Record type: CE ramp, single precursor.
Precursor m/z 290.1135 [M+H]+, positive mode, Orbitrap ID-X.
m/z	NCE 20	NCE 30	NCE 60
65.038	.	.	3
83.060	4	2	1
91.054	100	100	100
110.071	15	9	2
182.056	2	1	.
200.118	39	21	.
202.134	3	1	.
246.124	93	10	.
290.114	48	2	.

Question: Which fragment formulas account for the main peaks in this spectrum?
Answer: 246.124 C13H16N3O2+, 200.118 C12H14N3+, 110.071 C5H8N3+, 91.054 C7H7+
Question: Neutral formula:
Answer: C14H15N3O4
Question: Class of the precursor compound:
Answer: Carboxylic acids and derivatives / Amino acids, peptides, and analogues
Question: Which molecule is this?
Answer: Z-His-OH
Question: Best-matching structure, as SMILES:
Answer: O=C(NC(Cc1cnc[nH]1)C(=O)O)OCc1ccccc1
